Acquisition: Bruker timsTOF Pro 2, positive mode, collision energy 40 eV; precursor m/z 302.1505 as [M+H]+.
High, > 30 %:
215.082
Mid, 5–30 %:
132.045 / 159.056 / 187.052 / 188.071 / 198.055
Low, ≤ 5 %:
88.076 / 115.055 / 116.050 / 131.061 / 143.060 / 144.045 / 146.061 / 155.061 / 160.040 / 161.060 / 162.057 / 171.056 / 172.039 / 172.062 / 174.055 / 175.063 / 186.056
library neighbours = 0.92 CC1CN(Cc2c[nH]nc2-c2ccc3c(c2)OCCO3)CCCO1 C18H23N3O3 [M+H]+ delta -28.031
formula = C16H19N3O3
precursor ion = C16H20N3O3+
smiles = OC1CCN(Cc2c[nH]nc2-c2ccc3c(c2)OCCO3)C1
